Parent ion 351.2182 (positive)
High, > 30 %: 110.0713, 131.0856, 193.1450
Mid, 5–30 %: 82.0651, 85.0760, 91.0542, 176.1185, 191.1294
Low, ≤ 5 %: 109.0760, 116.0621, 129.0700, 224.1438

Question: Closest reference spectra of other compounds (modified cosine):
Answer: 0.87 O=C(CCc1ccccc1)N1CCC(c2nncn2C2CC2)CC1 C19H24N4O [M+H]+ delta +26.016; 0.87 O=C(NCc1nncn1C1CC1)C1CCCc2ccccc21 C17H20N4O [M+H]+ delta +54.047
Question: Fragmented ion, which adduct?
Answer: [M+H]+
Question: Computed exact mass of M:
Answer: 350.2107
Question: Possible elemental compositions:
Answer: C21H26N4O (+0.7 ppm), C17H31FO6 (+1.3 ppm), C21H34S2 (+2.1 ppm); 14 CHNOPSFCl formulas within 5 ppm
Question: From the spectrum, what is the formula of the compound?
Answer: C21H26N4O
Question: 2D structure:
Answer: O=C(Cc1ccc2c(c1)CCC2)N1CCC(c2nnc3n2CCC3)CC1
Question: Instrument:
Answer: Orbitrap ID-X
Question: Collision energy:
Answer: 60% (normalized)
